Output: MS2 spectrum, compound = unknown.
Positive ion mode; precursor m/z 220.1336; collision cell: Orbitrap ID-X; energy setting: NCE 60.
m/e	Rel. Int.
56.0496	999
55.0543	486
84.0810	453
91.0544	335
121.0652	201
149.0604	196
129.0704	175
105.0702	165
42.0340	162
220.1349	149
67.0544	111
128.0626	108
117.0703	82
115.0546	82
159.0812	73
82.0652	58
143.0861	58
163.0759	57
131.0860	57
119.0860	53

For [M+H]+ the neutral molecule weighs 220.1336 - 1.0073 = 219.1263.
Entry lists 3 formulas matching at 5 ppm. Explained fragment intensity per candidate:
C6H17N7S -1.3 ppm, 58%
C13H17NO2 +1.8 ppm, 100%
C10H18FNO3 -3.4 ppm, 58%
m/z 91.0544 cannot arise from C6H17N7S, but from C13H17NO2 it is readily C7H7+.
Fragment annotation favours C13H17NO2, with a +1.8 ppm error and RDBE of 6.
Candidate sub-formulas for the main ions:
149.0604 C9H9O2+, loss of C4H9N
129.0704 C10H9+, loss of C3H9NO2
121.0652 C8H9O+, loss of C5H9NO
91.0544 C7H7+, loss of C6H11NO2; benzyl/tropylium
84.0810 C5H10N+, loss of C8H8O2; tetrahydropyridinium (piperidine type)
56.0496 C3H6N+, loss of C10H12O2
55.0543 C4H7+, loss of C9H11NO2
What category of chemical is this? Piperidines
Taken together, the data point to COC(=O)c1ccc(C2CCNCC2)cc1 (C13H17NO2).
